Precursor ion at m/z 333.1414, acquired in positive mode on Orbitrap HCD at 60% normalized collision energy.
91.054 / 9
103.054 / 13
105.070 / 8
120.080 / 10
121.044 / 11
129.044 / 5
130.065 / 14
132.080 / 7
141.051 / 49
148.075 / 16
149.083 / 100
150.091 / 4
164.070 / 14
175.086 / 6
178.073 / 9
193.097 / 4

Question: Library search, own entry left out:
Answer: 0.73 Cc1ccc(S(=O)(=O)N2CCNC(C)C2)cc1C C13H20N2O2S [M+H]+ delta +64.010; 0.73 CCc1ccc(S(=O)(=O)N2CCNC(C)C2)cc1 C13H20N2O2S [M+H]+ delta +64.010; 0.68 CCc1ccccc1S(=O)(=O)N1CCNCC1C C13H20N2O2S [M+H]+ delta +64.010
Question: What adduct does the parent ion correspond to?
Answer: [M+H]+
Question: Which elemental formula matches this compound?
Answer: C18H18F2N2O2
Question: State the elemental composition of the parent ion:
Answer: C18H19F2N2O2+
Question: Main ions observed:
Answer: 164.070 C9H10NO2+; 149.083 C9H11NO+; 148.075 C9H10NO+; 141.051 C8H7F2+; 130.065 C9H8N+; 121.044 C8H6F+; 120.080 C8H10N+; 103.054 C8H7+
Question: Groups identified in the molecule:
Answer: amide, benzene ring, pyridine, aryl fluoride
Question: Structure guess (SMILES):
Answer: O=C(NCCc1cccc(F)c1F)c1cc(=O)[nH]c2c1CCCC2
